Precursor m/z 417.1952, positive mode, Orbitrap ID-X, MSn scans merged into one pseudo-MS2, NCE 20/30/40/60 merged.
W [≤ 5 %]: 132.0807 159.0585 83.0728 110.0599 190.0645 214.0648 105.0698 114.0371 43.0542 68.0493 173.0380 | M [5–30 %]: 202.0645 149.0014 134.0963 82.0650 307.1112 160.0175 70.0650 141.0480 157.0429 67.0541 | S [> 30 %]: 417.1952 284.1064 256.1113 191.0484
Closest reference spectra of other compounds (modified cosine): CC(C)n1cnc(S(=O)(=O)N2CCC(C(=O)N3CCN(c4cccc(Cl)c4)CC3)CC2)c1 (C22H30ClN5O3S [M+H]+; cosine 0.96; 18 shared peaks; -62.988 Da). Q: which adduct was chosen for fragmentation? [M+H]+. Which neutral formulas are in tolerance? C21H28N4O3S (-0.7 ppm), C18H26F2N4O5 (+1.9 ppm), C20H33Cl2F3O (+4.5 ppm); 60 CHNOPSFCl formulas within 5 ppm. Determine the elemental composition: C21H28N4O3S. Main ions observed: 284.1064 C12H18N3O3S+; 256.1113 C11H18N3O2S+; 191.0484 C6H11N2O3S+. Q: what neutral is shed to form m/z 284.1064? C9H11N. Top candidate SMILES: CC(C)n1cnc(S(=O)(=O)N2CCC(C(=O)N3CCc4ccccc4C3)CC2)c1. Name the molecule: 2-(1-{[1-(PROPAN-2-YL)-1H-IMIDAZOL-4-YL]SULFONYL}PIPERIDINE-4-CARBONYL)-1,2,3,4-TETRAHYDROISOQUINOLINE.
